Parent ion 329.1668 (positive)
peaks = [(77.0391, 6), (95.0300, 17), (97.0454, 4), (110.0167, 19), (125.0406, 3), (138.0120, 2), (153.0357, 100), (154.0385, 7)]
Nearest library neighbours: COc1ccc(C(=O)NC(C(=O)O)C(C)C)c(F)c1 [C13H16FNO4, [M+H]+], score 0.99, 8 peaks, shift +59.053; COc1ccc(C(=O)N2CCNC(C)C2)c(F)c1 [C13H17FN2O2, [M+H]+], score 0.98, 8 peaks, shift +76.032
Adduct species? [M+H]+
Neutral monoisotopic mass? 328.1587
Formula: C19H21FN2O2
Precursor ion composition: C19H22FN2O2+
Assign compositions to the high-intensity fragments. 153.0357 C8H6FO2+, 110.0167 C6H3FO+, 95.0300 C6H4F+
Q: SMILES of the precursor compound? COc1ccc(C(=O)Nc2ccc(CN3CCCC3)cc2)c(F)c1
Which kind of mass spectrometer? Bruker timsTOF Pro 2
Collision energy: 60 eV
Collision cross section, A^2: 188.0
